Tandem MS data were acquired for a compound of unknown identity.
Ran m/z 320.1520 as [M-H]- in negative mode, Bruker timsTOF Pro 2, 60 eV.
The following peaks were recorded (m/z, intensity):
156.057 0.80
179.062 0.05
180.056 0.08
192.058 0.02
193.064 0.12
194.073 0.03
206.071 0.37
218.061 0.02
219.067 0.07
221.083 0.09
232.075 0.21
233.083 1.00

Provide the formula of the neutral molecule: C18H19N5O. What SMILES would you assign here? Cc1cc(NCC(C)(C)C(N)=O)n2c(nc3ccccc32)c1C#N.
